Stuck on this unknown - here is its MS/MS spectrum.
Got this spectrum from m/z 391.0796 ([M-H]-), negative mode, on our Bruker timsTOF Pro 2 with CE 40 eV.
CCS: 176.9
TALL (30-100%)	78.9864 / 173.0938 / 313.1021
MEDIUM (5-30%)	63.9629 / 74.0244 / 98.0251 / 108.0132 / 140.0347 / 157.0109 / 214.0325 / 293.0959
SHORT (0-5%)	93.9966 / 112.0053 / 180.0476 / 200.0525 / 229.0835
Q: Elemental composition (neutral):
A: C12H19F3N2O7S
Q: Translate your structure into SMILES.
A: CS(=O)(=O)N(CC(=O)O)CC1CN(C(=O)COCC(F)(F)F)CCO1
